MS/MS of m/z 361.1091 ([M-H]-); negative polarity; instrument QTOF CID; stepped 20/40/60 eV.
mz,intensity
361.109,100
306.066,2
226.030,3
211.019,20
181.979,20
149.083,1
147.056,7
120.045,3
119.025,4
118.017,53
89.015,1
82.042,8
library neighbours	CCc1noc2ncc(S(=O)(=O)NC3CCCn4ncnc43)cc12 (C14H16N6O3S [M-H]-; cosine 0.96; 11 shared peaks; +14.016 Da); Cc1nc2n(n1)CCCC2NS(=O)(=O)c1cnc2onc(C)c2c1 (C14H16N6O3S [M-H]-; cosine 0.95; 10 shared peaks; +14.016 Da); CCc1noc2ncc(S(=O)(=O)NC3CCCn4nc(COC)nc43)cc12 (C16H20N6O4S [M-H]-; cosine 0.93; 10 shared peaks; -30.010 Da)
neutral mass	362.1161
formula	C15H18N6O3S
fragments	211.019 C8H7N2O3S-, 147.056 C8H7N2O-, 82.042 C3H4N3-
smiles	CCc1noc2ncc(S(=O)(=O)NC3CCCn4nc(C)nc43)cc12
